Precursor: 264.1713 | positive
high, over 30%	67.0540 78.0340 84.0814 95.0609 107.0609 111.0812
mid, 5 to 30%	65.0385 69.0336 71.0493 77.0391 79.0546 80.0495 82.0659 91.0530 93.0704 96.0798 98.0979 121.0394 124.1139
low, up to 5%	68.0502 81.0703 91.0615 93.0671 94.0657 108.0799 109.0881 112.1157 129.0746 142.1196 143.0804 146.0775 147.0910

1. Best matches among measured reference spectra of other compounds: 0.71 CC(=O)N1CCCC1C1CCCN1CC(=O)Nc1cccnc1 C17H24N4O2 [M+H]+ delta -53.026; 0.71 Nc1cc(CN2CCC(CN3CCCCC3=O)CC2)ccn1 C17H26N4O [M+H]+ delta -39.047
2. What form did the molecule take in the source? [M+H]+
3. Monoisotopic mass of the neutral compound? 263.1634
4. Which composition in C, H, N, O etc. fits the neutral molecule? C14H21N3O2
5. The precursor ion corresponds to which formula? C14H22N3O2+
6. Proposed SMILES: C1CCC(CCCO)N1CC(=O)Nc1cccnc1
7. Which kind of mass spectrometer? Bruker timsTOF Pro 2
8. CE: 60 eV
9. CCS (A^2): 163.7
